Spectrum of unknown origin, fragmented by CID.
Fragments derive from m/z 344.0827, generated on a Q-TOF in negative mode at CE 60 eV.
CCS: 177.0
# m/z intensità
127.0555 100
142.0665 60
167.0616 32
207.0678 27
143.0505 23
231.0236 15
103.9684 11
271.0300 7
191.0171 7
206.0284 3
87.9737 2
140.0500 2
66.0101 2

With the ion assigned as [M-H]-, the free molecule has mass 344.0827 + 1.0073 = 345.0900.
At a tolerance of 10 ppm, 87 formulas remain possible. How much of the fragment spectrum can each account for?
C8H21ClN7O2PS -1.1 ppm, 100%
C15H15N5O3S +1.2 ppm, 100%
C13H17FN3O5P +2.9 ppm, 100%
C13H20N3O4PS -3.6 ppm, 100%
Equal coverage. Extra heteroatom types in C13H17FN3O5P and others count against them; C15H15N5O3S stands (+1.2 ppm, RDBE 11).
Reading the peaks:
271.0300 C12H7N4O2S-, loss of C3H7NO
191.0171 C10H7O2S-, loss of C5H7N5O
127.0555 C10H7-, loss of C5H7N5O3S
Structural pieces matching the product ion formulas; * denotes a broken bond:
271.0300 *n1cnc(NS(=O)(=O)c2cccc3ccccc23)n1
191.0171 *S(=O)(=O)c1cccc2ccccc12
127.0555 *c1cccc2ccccc12
Best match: CNC(=O)Cn1cnc(NS(=O)(=O)c2cccc3ccccc23)n1 [C15H15N5O3S]
